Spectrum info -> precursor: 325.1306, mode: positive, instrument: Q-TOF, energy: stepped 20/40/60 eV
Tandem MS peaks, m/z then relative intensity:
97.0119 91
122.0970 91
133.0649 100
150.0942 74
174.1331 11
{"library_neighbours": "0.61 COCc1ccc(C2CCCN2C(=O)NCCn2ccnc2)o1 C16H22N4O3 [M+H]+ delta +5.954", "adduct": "[M+H-CH3OH]+", "neutral_mass": "356.1485", "formula": "C18H20N4O4", "fragments": "133.0649 C9H9O+; 122.0970 C8H12N+", "groups": "amide, methoxy, pyridine, pyrrolidine, furan, pyrazole", "smiles": "c1(O)c(C(=O)N2CCCC2c2ccc(COC)o2)cnc2c1cnn2C"}
